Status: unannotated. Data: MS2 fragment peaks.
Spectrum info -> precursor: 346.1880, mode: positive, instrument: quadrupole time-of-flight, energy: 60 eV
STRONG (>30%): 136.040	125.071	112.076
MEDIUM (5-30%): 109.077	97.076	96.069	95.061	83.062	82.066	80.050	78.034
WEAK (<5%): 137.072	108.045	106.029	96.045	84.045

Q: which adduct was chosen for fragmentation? [M+H]+. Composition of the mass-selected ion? C17H24N5O3+. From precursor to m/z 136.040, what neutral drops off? C10H18N4O. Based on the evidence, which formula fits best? C17H23N5O3. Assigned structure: COc1ncccc1C(=O)NCC1OCCN(C)C1c1cncn1C.
